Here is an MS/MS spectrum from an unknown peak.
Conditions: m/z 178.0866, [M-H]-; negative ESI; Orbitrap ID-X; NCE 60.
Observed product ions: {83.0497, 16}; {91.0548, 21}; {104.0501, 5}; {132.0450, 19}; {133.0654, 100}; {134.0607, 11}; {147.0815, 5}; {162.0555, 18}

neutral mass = 179.0946
precursor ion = C10H12NO2-
fragments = 162.0555 C9H8NO2-; 147.0815 C10H11O-; 134.0607 C8H8NO-; 133.0654 C9H9O-; 132.0450 C8H6NO-; 104.0501 C7H6N-; 91.0548 C7H7-
formula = C10H13NO2
class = Monoterpenoids
smiles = Cc1cc(O)c(C(C)C)cc1N=O
